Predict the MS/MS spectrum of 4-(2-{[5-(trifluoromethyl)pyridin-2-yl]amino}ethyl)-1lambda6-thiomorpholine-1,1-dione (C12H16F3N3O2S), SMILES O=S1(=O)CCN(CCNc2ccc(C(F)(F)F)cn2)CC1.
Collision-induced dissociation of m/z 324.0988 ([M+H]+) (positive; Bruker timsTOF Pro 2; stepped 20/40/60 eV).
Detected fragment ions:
m/z 324.0996 168; 189.0638 1000; 163.0498 45; 162.0552 101; 146.0217 114; 126.0155 27
Collision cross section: 169.4
